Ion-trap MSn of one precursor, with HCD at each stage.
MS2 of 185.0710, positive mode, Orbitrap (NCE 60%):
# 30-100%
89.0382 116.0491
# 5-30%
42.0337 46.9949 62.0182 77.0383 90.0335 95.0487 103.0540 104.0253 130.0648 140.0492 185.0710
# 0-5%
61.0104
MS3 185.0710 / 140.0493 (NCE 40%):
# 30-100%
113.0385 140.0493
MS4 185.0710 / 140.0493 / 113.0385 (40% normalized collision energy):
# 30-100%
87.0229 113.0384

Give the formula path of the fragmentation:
C11H9N2O+, minus CH3NO gives C10H6N+, minus CHN gives C9H5+
Adduct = [M+H-H2O]+
Formula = C11H10N2O2
Smiles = Cc1ccn(-c2ccccc2C(=O)O)n1
